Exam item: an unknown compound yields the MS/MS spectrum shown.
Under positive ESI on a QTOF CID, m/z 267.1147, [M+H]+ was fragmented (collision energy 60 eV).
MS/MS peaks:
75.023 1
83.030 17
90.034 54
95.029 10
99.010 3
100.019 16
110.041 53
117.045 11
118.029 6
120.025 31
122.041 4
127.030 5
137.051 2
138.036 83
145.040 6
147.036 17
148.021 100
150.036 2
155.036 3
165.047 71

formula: C13H15FN2O3
groups: alcohol; benzene ring; pyrimidine; aryl fluoride
smiles: CCOCC(O)Cn1cnc2cccc(F)c2c1=O
